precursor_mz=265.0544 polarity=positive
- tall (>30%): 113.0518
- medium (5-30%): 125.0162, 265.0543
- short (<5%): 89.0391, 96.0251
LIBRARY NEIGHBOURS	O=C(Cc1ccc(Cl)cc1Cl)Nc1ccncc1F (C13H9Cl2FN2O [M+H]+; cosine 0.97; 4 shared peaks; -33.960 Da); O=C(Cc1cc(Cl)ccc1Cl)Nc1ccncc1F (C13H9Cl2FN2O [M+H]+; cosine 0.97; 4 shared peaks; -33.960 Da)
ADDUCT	[M+H]+
FORMULA	C13H10ClFN2O
SMILES	O=C(Cc1ccccc1Cl)Nc1ccncc1F
INSTRUMENT	Bruker timsTOF Pro 2
COLLISION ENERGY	stepped 20/40/60 eV
CCS	156.6
